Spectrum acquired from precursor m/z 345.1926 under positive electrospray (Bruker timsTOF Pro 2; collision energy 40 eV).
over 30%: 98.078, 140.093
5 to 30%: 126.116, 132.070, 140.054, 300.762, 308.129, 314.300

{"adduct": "[M+H]+", "formula": "C18H24N4O3", "groups": "amide, tertiary amine, benzene ring, piperazine", "smiles": "Cc1noc(C2CN(C(=O)COc3ccc(C)c(C)c3)CCN2C)n1", "name": "2-(3,4-dimethylphenoxy)-1-[4-methyl-3-(3-methyl-1,2,4-oxadiazol-5-yl)piperazin-1-yl]ethan-1-one"}
